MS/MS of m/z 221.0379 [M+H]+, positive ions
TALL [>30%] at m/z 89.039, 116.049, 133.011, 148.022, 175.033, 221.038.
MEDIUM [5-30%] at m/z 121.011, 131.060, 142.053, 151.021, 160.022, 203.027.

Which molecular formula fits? C10H8N2O2S. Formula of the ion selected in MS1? C10H9N2O2S+. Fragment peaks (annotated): 203.027 C10H7N2OS+; 175.033 C9H7N2S+; 160.022 C9H6NS+. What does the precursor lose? H2O (water) to 203.027, CH2O2 (formic acid (or H2O + CO)) to 175.033. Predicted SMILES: c1(N)nc(C(=O)O)c(-c2ccccc2)s1. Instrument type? Orbitrap ID-X. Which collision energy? NCE 45.
